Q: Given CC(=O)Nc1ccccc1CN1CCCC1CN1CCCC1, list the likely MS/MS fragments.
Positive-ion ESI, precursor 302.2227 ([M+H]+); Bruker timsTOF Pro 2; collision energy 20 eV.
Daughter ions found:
84.081:10 (C5H10N+), 148.076:22 (C9H10NO+), 155.155:4 (C9H19N2+), 231.150:94 (C14H19N2O+), 302.223:100 (C18H28N3O+)
Ion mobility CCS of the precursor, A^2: 165.2
